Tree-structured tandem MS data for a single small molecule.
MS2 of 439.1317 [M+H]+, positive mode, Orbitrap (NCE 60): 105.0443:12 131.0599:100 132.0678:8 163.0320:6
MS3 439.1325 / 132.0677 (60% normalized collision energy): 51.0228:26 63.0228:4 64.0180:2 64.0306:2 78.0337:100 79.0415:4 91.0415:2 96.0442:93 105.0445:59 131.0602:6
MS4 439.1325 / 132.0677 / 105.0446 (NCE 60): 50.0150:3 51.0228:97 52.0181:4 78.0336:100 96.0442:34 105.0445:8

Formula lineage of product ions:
C24H19N6OS+, minus C16H11N4OS gives C8H8N2+, minus C2H3 gives C6H5N2+
FORMULA: C24H18N6OS
NAME: 3-[({IMIDAZO[1,2-A]PYRIDIN-2-YL}METHYL)SULFANYL]-5-(4-METHOXYPHENYL)-[1,2,4]TRIAZOLO[4,3-C]QUINAZOLINE
SMILES: COc1ccc(-c2nc3ccccc3c3nnc(SCc4cn5ccccc5n4)n23)cc1
